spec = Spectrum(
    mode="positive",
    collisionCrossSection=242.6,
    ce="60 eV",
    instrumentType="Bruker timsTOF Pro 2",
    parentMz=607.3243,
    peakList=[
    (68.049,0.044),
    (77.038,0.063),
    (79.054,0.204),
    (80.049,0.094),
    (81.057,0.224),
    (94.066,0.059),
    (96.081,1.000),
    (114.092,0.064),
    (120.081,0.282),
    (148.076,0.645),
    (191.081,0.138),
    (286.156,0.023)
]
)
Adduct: [2M+H]+
Neutral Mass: 303.1583
Formula: C16H21N3O3
Fragments: 148.076 C9H10NO+; 120.081 C8H10N+; 96.081 C6H10N+; 81.057 C5H7N+; 79.054 C6H7+
Diagnostic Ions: 77.038 = phenyl
Smiles: CNC(=O)c1ccc(CNC(=O)N2CC(O)(C3CC3)C2)cc1
